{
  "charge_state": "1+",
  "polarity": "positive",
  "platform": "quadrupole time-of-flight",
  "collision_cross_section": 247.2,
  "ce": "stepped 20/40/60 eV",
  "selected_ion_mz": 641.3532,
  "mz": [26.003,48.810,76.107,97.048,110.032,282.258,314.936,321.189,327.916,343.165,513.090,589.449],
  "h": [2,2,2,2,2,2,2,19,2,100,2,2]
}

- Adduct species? [2M+H]+
- Give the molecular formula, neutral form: C17H24N2O4
- Proposed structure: O=C(NCCCC1CCCCO1)NCc1ccc2c(c1)OCO2
